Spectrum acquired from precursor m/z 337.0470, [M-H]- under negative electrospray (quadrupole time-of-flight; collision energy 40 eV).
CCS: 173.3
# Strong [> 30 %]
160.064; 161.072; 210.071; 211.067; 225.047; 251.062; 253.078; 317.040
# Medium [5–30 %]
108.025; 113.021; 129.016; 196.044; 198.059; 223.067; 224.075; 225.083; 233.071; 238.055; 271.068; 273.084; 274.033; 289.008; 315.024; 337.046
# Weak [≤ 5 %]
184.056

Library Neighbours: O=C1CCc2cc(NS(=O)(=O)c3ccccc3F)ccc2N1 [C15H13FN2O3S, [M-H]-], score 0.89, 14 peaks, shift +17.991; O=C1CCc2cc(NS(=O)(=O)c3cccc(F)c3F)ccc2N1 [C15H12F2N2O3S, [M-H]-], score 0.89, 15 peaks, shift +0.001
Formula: C15H12F2N2O3S
Smiles: O=C1CCc2cc(NS(=O)(=O)c3ccc(F)cc3F)ccc2N1
Name: 2,4-difluoro-N-(2-oxo-1,2,3,4-tetrahydroquinolin-6-yl)benzene-1-sulfonamide
